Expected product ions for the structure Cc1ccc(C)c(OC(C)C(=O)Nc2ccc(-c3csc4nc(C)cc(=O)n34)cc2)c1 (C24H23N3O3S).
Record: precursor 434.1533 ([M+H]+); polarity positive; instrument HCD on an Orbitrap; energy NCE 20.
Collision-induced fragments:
Major, > 30 %: 434.155 / 258.070 / 312.081
Moderate, 5–30 %: 149.096 / 313.089
